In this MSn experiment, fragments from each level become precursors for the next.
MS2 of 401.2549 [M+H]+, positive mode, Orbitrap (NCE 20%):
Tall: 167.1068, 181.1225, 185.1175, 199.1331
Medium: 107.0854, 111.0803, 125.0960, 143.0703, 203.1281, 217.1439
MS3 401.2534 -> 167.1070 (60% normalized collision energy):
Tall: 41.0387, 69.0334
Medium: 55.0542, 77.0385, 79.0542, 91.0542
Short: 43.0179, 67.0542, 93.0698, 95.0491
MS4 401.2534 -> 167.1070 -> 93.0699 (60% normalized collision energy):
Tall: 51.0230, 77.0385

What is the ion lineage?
C21H37O7+ -(C11H22O5)-> C10H15O2+ -(C3H6O2)-> C7H9+
1. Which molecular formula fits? C21H36O7
2. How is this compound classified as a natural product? Polyketides > Polyethers > Macrotetrolides
3. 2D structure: CCC(O)CC1CCC(C(C)C(=O)OC(C)CC2CCC(C(C)C(=O)O)O2)O1
4. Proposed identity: Bonactin
5. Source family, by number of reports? Streptomycetaceae
